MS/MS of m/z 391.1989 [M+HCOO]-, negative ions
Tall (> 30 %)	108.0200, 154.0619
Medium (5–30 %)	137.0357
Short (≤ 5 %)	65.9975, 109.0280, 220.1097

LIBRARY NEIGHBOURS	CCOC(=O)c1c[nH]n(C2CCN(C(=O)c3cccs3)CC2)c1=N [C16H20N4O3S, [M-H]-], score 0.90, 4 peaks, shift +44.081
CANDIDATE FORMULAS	C10H28ClFN8O2 (-0.2 ppm), C18H26N4O3 (+0.6 ppm), C11H26N10OS (-1.4 ppm), C13H27ClN8O (+3.1 ppm), C15H30N4O3S (-9.1 ppm); 28 CHNOPSFCl formulas within 10 ppm
FORMULA	C18H26N4O3
RDBE	8
SMILES	C1CC(n2[nH]cc(C(=O)OCC)c2=N)CCN1C(=O)C1CC=CCC1
INSTRUMENT	Bruker timsTOF Pro 2
COLLISION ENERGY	60 eV
CCS	204.9
